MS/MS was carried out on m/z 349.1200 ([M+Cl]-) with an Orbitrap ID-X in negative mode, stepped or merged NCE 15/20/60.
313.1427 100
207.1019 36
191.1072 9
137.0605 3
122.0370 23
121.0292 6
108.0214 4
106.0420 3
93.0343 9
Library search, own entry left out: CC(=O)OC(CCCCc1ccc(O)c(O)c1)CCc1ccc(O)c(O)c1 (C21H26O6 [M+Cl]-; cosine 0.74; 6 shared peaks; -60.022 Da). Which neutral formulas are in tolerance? C20H23FS (+0.5 ppm), C9H20F2N6O4 (-2.6 ppm), C19H22O4 (-3.9 ppm); 18 CHNOPSFCl formulas within 5 ppm. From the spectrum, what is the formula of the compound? C19H22O4. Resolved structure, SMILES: O=C(CCCCc1ccc(O)cc1)CCc1ccc(O)c(O)c1.
